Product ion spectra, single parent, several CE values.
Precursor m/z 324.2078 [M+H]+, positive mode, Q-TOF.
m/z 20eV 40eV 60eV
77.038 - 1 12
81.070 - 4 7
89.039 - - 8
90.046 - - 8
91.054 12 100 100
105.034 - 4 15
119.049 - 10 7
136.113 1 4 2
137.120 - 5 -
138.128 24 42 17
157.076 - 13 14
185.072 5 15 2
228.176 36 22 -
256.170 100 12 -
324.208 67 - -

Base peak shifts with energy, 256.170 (C17H22NO+) first, then 91.054 (C7H7+) at the top of the ramp.
Formula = C20H25N3O
Smiles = O=C(c1ccc(Cn2cccn2)cc1)N1CCCC2CCCCC21
Name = 1-{4-[(1H-pyrazol-1-yl)methyl]benzoyl}-decahydroquinoline
